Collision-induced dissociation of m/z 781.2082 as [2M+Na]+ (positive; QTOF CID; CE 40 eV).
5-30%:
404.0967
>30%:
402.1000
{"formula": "C18H19ClFN3O3"}
